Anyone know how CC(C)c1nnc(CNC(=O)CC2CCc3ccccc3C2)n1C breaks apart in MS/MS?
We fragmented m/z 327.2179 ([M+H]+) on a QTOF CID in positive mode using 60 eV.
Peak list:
mz,intensity,formula
84.082,16,C5H10N+
91.055,11,C7H7+
94.066,8,C6H8N+
95.073,7,C6H9N+
110.072,27,C5H8N3+
111.079,39,C7H11O+
115.055,6,C9H7+
117.070,10,C9H9+
126.103,100,C6H12N3+
127.055,12,C10H7+
128.062,37,C10H8+
129.070,85,C10H9+
131.086,5,C10H11+
138.103,56,C7H12N3+
139.098,6,C6H11N4+
155.129,8,C7H15N4+
